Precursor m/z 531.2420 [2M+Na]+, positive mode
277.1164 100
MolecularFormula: C12H18N2O4. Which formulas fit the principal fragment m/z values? 277.1164 C12H18N2NaO4+. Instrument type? Bruker timsTOF Pro 2. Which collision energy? 20 eV. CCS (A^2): 230.1.
